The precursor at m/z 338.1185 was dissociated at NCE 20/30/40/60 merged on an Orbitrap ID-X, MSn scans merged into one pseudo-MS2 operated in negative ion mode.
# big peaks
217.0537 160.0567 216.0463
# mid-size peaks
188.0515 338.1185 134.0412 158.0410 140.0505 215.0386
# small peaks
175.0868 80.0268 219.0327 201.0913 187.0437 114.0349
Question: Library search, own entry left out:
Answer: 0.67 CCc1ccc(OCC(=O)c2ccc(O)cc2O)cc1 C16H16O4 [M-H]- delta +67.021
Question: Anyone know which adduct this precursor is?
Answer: [M-H]-
Question: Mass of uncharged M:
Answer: 339.1271
Question: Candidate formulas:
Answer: C15H18F5NO2 (0.0 ppm), C17H23Cl2N3 (-3.3 ppm), C12H19F6NO3 (-3.4 ppm), C20H18FNO3 (-3.8 ppm), C11H20F2N5O3P (-4.1 ppm); 31 CHNOPSFCl formulas within 5 ppm
Question: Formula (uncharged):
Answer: C20H18FNO3
Question: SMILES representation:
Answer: Cc1ccc(OCc2ccc(C(=O)Nc3ccc(F)cc3)o2)cc1C
Question: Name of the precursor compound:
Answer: 5-[(3,4-dimethylphenoxy)methyl]-N-(4-fluorophenyl)furan-2-carboxamide
